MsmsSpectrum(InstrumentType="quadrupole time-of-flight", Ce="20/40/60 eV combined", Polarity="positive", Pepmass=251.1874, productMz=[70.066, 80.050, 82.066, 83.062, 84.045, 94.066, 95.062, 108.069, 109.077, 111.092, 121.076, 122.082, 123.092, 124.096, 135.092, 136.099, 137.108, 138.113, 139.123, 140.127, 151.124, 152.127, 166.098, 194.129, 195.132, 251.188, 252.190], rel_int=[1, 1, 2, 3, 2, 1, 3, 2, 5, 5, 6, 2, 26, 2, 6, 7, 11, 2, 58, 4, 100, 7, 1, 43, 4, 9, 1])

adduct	[M+H]+
candidate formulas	C10H23FN4O2 (-1.5 ppm), C13H22N4O (+3.0 ppm), C11H27N2O2P (-3.6 ppm), C12H27ClN2O (-4.3 ppm), C12H26O5 (+8.4 ppm)
formula	C13H22N4O
fragments	194.129 C10H16N3O+; 151.124 C9H15N2+; 139.123 C8H15N2+; 137.108 C8H13N2+; 136.099 C8H12N2+; 135.092 C8H11N2+; 123.092 C7H11N2+; 121.076 C7H9N2+
smiles	CCc1nn(C)c(CC)c1CNC(=O)N1CCC1
